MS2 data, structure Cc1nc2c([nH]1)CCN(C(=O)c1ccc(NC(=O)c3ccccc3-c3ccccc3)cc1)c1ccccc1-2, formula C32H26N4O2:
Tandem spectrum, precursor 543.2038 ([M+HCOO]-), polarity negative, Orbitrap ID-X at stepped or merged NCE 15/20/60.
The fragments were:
[116.0499,5](C8H6N-)  [122.0241,5]  [171.0919,6](C11H11N2-)  [181.0761,4](C12H9N2-)  [182.0714,15](C11H8N3-)  [196.0870,7](C12H10N3-)  [198.1025,100](C12H12N3-)  [224.0817,16](C13H10N3O-)  [271.0990,6]  [317.1392,3](C19H17N4O-)  [343.1188,32](C20H15N4O2-)  [497.1962,49](C32H25N4O2-)
